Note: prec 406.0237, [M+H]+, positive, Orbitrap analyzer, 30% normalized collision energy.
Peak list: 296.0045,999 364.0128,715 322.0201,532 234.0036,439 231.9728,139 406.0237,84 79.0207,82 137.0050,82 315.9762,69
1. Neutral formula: C18H15NO4S3
2. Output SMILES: COc1ccc(S(=O)(=O)c2csc3c2NC(=O)CC3c2ccsc2)cc1
